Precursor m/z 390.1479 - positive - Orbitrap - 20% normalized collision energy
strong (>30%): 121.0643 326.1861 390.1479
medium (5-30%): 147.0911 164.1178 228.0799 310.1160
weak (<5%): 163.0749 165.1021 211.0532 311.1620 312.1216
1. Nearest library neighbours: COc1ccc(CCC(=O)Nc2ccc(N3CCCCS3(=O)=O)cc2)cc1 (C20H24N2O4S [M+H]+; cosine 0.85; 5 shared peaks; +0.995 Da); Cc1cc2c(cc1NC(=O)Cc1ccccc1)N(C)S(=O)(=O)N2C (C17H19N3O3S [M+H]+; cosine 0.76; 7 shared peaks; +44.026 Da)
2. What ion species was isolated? [M+H]+
3. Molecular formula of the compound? C19H23N3O4S
4. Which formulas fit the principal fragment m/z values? 326.1861 C19H24N3O2+, 164.1178 C9H14N3+, 121.0643 C8H9O+
5. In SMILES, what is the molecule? COc1ccc(CCC(=O)Nc2cc3c(cc2C)N(C)S(=O)(=O)N3C)cc1
